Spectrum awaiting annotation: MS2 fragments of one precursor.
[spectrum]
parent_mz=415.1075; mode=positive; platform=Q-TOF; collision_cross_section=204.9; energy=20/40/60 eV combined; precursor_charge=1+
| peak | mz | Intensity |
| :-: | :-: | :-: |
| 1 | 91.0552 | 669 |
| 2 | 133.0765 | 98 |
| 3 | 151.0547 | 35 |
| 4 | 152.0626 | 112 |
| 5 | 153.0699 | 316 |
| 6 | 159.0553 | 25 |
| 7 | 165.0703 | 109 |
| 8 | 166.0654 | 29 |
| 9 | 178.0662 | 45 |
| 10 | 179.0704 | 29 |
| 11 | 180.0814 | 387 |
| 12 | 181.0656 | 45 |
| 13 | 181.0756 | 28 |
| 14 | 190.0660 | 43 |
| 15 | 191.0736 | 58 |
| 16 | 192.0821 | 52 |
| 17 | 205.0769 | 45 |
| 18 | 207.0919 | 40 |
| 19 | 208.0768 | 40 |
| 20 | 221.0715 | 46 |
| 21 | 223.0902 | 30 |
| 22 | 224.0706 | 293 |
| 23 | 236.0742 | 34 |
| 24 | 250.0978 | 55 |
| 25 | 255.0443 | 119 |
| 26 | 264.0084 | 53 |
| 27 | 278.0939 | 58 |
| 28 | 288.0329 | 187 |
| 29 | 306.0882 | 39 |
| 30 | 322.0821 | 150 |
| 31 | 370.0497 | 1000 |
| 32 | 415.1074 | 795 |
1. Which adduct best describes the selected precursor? [M+H]+
2. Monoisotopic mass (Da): 414.0998
3. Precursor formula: C19H19N4O5S+
4. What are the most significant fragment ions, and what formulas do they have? 370.0497 C17H12N3O5S+; 278.0939 C16H12N3O2+; 264.0084 C10H6N3O4S+; 133.0765 C8H9N2+; 91.0552 C7H7+
5. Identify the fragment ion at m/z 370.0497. C17H12N3O5S+
6. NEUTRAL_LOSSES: C2H7N (dimethylamine or ethylamine) to 370.0497
7. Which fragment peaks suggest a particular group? 91.0552 = benzyl/tropylium
8. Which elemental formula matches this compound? C19H18N4O5S
9. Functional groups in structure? sulfonamide, benzene ring
10. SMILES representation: CN(C)S(=O)(=O)c1ccc2c(c1)oc(=O)n2Cc1nc(Cc2ccccc2)no1
